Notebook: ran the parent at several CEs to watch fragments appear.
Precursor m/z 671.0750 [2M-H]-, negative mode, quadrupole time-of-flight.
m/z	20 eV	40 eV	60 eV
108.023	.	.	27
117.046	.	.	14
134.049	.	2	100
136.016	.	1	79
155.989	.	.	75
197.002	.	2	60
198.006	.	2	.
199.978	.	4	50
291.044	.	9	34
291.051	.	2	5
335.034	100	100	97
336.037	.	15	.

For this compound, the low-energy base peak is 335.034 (C14H11N2O6S-) and the high-energy base peak is 134.049 (C7H6N2O-).
1. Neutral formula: C14H12N2O6S
2. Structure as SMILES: NC(=O)c1ccccc1NS(=O)(=O)c1ccc(O)c(C(=O)O)c1
